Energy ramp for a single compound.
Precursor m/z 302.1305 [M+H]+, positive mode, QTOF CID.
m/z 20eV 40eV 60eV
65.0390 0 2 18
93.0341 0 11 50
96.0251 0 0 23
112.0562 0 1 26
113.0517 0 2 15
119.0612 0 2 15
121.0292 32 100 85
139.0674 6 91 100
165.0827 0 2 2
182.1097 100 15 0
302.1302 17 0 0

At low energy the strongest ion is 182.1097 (C9H13FN3+), but at high energy 139.0674 (C7H8FN2+) outgrows it.
Q: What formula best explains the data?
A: C16H16FN3O2
Q: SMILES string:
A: O=C(c1ccccc1O)N1CCN(c2ncccc2F)CC1
Q: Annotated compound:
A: 2-[4-(3-fluoropyridin-2-yl)piperazine-1-carbonyl]phenol
